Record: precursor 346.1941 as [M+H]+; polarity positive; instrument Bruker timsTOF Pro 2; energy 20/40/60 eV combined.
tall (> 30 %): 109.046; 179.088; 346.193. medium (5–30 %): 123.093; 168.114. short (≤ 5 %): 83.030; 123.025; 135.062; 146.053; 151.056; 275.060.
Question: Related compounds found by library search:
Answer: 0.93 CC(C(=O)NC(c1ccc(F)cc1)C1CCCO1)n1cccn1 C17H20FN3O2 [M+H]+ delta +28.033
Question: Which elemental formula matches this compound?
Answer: C19H24FN3O2
Question: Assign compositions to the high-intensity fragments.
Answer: 179.088 C11H12FO+; 109.046 C7H6F+
Question: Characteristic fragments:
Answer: 109.046 = fluorobenzyl
Question: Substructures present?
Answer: amide; benzene ring; pyrazole; aryl fluoride
Question: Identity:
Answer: 2-(3,5-dimethyl-1H-pyrazol-1-yl)-N-[(4-fluorophenyl)(oxolan-2-yl)methyl]propanamide
Question: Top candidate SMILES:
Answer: c1(C(NC(=O)C(C)n2nc(C)cc2C)C2CCCO2)ccc(F)cc1
